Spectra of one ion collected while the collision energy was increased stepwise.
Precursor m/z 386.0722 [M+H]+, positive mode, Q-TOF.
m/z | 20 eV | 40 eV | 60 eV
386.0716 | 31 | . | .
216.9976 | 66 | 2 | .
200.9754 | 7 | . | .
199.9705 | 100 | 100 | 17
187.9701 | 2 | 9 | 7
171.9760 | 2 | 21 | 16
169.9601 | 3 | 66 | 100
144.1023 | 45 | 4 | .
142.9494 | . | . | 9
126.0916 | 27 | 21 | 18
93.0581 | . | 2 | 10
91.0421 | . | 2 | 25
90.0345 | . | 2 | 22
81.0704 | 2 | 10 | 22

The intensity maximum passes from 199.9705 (C7H7BrNO+) at low energy to 169.9601 (C6H5BrN+) at high energy.
Fragments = 216.9976 C7H10BrN2O+, 199.9705 C7H7BrNO+, 171.9760 C6H7BrN+, 169.9601 C6H5BrN+, 144.1023 C7H14NO2+, 126.0916 C7H12NO+, 93.0581 C6H7N+, 91.0421 C6H5N+
Formula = C15H20BrN3O4
Smiles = COc1ncc(Br)cc1CNC(=O)NC1CCC(C(=O)O)CC1
